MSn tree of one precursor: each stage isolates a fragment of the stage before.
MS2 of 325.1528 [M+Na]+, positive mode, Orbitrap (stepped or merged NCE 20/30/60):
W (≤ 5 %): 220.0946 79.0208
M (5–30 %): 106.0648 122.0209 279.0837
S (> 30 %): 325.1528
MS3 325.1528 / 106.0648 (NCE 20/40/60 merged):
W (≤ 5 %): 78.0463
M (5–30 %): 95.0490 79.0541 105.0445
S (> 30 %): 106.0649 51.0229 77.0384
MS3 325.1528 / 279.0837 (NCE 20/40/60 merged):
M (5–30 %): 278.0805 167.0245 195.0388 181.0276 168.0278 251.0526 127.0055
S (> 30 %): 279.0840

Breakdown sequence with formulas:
C17H22N2NaO3+, minus C10H14NNaO3 gives C7H8N+
Question: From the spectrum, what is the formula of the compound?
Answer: C17H22N2O3
Question: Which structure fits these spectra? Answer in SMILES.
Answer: CCCCCC(=O)N(CN1C(=O)CCC1=O)c1ccccc1
